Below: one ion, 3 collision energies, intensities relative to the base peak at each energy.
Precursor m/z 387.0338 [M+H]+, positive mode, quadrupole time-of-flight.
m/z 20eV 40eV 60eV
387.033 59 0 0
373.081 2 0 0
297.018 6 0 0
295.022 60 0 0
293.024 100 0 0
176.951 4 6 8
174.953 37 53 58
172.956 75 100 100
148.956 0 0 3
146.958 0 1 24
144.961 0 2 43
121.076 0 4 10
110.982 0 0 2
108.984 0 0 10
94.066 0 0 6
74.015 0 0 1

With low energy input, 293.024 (C14H11Cl2N2O+) is the prominent product ion; with high energy input, 172.956 (C7H3Cl2O+) is.
FRAGMENTS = 293.024 C14H11Cl2N2O+, 172.956 C7H3Cl2O+, 144.961 C6H3Cl2+, 121.076 C7H9N2+, 108.984 C6H2Cl+
FORMULA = C16H16Cl2N2O3S
SMILES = CCS(=O)(=O)Nc1ccc(NC(=O)c2c(Cl)cccc2Cl)cc1C
